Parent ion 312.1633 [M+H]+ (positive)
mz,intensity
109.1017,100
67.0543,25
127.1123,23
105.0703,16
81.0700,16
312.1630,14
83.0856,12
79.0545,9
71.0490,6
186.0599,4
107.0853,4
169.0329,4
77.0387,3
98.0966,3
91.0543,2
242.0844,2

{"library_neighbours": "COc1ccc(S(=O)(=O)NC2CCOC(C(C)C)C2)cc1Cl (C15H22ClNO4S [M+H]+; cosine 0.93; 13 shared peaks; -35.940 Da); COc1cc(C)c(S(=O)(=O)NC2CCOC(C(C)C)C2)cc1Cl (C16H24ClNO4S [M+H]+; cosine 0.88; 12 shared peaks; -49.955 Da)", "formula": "C16H25NO3S", "precursor_ion": "C16H26NO3S+", "diagnostic_ions": "77.0387 = phenyl", "smiles": "C1(NS(=O)(=O)c2cc(C)ccc2C)CCOC(C(C)C)C1", "name": "2,5-dimethyl-N-[2-(propan-2-yl)oxan-4-yl]benzene-1-sulfonamide", "instrument": "Bruker timsTOF Pro 2", "collision_energy": "20/40/60 eV combined", "ccs": "164.0"}
